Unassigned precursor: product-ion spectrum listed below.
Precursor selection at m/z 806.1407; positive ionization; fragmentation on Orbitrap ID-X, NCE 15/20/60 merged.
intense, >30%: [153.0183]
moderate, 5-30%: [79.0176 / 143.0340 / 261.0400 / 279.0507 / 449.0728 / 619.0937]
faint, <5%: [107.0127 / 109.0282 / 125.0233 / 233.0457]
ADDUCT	[M+NH4]+
FORMULA	C34H28O22
NAME	1,3,4,6-Tetragalloylglucose
SMILES	C(=O)(OC1C(O)C(OC(=O)c2cc(O)c(O)c(O)c2)OC(COC(=O)c2cc(O)c(O)c(O)c2)C1OC(=O)c1cc(O)c(O)c(O)c1)c1cc(O)c(O)c(O)c1
MAIN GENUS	Euphorbia
